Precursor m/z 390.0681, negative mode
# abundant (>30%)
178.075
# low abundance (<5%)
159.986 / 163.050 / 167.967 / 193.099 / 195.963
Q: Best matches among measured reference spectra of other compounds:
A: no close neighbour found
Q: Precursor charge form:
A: [M-H]-
Q: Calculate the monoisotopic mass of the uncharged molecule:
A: 391.0757
Q: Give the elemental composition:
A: C18H18ClN3O3S
Q: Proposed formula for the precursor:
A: C18H17ClN3O3S-
Q: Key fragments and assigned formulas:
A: 159.986 C8H2NOS-
Q: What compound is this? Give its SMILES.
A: COc1ccc(C(=O)N(C)C)cc1NCc1cnoc1-c1ccc(Cl)s1
Q: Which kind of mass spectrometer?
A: Bruker timsTOF Pro 2
Q: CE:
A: 40 eV
Q: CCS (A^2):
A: 189.5
